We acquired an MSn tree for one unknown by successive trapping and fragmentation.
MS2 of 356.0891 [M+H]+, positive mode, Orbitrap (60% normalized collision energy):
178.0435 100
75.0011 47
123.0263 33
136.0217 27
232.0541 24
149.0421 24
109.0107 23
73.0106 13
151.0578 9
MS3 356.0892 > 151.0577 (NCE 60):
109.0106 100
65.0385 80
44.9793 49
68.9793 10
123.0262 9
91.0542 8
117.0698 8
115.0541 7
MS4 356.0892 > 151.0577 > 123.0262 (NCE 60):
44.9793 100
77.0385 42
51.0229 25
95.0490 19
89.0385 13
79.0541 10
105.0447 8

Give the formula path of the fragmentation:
C18H18N3OS2+ -(C9H7N3OS)-> C9H11S+ -(C2H4)-> C7H7S+
Question: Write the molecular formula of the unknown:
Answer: C18H17N3OS2
Question: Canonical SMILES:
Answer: CCC(Sc1ccccc1)C(=O)Nc1nnc(-c2ccccc2)s1
